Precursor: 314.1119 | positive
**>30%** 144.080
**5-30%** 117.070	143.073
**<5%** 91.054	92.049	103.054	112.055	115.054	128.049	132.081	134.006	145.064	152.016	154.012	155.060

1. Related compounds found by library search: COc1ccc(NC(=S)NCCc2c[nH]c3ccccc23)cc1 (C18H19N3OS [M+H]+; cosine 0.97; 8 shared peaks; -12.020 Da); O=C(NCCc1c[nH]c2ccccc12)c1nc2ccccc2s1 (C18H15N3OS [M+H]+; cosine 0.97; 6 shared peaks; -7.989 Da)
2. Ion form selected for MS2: [M+H]+
3. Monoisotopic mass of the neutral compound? 313.1049
4. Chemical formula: C17H16FN3S
5. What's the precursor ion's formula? C17H17FN3S+
6. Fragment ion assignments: 144.080 C10H10N+, 143.073 C10H9N+
7. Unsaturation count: 11
8. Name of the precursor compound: 1-(2-fluorophenyl)-3-[2-(1H-indol-3-yl)ethyl]thiourea
9. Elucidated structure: Fc1ccccc1NC(=S)NCCc1c[nH]c2ccccc12
10. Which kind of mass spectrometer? Orbitrap ID-X
11. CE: NCE 60
